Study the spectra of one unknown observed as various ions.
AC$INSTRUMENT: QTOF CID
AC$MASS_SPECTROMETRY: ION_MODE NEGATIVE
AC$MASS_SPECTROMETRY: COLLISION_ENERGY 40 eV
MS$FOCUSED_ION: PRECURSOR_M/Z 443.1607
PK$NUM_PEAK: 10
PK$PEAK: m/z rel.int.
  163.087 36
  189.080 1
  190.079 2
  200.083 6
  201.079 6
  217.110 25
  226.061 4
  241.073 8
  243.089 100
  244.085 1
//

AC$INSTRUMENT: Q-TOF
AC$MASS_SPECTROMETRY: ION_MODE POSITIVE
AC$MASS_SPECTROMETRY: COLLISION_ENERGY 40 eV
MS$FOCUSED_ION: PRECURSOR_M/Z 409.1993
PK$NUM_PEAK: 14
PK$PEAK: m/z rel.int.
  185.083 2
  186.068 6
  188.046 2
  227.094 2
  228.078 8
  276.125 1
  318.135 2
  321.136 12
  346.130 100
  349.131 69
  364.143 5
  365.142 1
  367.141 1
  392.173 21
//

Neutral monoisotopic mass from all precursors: 408.1913 from 443.1607 as [M+Cl]-, 408.1920 from 409.1993 as [M+H]+.
1. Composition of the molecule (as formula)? C21H24N6O3
2. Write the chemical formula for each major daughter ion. from the [M+H]+ precursor, 392.173 C21H22N5O3+, 349.131 C19H17N4O3+, 346.130 C19H16N5O2+, 321.136 C18H17N4O2+, 228.078 C12H10N3O2+
3. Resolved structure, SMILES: CCNC(=O)c1cccc(NC(=O)CCc2c(C)nc3c(C(N)=O)cnn3c2C)c1
